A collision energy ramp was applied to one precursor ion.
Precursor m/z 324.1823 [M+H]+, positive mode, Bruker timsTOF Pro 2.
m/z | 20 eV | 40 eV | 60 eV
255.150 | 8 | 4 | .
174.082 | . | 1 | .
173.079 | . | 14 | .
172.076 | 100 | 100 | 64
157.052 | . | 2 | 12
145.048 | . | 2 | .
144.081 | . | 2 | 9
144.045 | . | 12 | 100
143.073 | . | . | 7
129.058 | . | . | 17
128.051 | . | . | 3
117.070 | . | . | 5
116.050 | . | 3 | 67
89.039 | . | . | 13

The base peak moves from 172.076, C11H10NO+, at the lowest energy to 144.045, C9H6NO+, at the highest.
Question: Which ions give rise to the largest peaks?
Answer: 172.076 C11H10NO+, 144.045 C9H6NO+, 129.058 C9H7N+, 116.050 C8H6N+
Question: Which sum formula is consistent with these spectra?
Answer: C18H21N5O
Question: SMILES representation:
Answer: CCn1cc(C(=O)N2CCCC2Cn2cncn2)c2ccccc21
Question: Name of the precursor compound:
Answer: 1-ethyl-3-{2-[(1H-1,2,4-triazol-1-yl)methyl]pyrrolidine-1-carbonyl}-1H-indole
